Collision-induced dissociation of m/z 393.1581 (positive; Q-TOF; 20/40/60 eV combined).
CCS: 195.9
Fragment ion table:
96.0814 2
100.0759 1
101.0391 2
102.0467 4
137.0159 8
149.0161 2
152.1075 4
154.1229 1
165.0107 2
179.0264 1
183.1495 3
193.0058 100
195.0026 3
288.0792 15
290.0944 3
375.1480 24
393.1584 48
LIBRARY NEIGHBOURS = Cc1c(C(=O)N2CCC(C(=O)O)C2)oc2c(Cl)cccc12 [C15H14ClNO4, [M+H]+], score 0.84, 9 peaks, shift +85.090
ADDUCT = [M+H]+
NEUTRAL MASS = 392.1503
CANDIDATE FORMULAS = C11H27ClFN6O4P (+1.1 ppm), C20H25ClN2O4 (+1.4 ppm), C14H31F2N2O2PS2 (-6.2 ppm); 135 CHNOPSFCl formulas within 10 ppm
FORMULA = C20H25ClN2O4
FRAGMENTS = 375.1480 C20H24ClN2O3+, 288.0792 C16H15ClNO2+, 193.0058 C10H6ClO2+, 137.0159 C8H6Cl+, 102.0467 C8H6+
RDBE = 9
SMILES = Cc1c(C(=O)N2CCC(O)(CN3CCOCC3)CC2)oc2ccc(Cl)cc12
